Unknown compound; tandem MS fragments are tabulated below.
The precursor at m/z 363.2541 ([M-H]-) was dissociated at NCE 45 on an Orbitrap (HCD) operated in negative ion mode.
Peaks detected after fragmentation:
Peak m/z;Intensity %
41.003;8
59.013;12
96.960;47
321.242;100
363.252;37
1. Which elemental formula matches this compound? C22H36O4
2. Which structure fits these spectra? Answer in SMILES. O=C(C)OCC1(C)CCCC2(C)C(CCC(C)CC(=O)O)C(=C)CCC12
3. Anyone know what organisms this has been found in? Pinus sylvestris, Grindelia glutinosa
